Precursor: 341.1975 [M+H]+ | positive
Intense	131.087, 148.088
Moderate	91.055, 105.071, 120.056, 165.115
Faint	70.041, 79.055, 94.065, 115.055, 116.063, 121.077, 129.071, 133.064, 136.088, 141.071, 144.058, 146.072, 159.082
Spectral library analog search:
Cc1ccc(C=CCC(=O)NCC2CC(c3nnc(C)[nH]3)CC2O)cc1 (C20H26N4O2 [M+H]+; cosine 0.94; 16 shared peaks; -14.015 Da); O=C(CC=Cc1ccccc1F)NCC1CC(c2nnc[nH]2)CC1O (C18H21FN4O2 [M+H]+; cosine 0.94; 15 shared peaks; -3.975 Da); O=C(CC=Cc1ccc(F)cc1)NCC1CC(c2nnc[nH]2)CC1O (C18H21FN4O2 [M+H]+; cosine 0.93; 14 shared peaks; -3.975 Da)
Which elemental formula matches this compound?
C19H24N4O2
If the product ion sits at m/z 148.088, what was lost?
C11H15NO2
Can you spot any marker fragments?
91.055 = benzyl/tropylium
Functional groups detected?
amide, alcohol, benzene ring
Can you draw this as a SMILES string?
Cc1ccc(C=CCC(=O)NCC2CC(c3nnc[nH]3)CC2O)cc1
Substance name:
N-{[(1S,2S,4R)-2-hydroxy-4-(4H-1,2,4-triazol-3-yl)cyclopentyl]methyl}-4-(4-methylphenyl)but-3-enamide
Instrument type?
Bruker timsTOF Pro 2
CE:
40 eV
Collision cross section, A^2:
191.6
